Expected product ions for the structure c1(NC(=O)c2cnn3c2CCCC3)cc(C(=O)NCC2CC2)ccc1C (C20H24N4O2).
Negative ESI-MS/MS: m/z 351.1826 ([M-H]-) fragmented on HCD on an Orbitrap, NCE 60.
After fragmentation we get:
41.9982 289 CNO-
93.0457 118 C5H5N2-
106.0661 192 C7H8N-
119.0614 817 C7H7N2-
121.0770 999 C7H9N2-
132.0459 111 C8H6NO-
203.1190 319 C12H15N2O-
